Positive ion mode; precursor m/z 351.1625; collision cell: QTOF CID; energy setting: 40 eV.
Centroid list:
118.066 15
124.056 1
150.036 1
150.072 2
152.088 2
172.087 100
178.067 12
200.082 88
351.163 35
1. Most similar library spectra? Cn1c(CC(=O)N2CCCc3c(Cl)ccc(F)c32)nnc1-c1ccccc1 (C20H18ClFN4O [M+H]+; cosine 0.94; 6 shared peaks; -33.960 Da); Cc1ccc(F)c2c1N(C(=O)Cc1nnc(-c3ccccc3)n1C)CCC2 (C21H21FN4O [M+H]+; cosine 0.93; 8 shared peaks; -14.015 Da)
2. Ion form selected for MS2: [M+H]+
3. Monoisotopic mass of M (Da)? 350.1543
4. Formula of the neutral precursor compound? C20H19FN4O
5. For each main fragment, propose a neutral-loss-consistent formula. 200.082 C11H10N3O+, 172.087 C10H10N3+, 118.066 C8H8N+
6. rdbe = 13
7. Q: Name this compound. 1-(8-fluoro-1,2,3,4-tetrahydroquinolin-1-yl)-2-(4-methyl-5-phenyl-4H-1,2,4-triazol-3-yl)ethan-1-one
8. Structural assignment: Cn1c(CC(=O)N2CCCc3cccc(F)c32)nnc1-c1ccccc1
